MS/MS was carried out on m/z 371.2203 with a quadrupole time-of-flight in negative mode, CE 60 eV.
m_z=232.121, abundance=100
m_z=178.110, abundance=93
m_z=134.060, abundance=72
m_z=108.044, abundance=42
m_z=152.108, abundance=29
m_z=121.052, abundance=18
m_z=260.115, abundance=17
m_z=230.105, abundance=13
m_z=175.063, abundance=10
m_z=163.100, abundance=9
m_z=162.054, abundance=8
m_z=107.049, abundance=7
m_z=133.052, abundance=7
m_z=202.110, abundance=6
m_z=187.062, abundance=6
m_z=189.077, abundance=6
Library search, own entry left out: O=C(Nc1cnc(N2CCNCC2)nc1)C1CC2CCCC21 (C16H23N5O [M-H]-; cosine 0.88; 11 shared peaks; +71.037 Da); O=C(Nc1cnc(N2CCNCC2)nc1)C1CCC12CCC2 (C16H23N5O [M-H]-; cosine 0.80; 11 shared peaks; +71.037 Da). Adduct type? [M-H]-. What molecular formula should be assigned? C19H28N6O2. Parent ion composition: C19H27N6O2-. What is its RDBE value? 9. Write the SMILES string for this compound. O=C(Nc1cnc(N2CCNCC2)nc1)C1CC(=O)N(C2CCCCC2)C1.
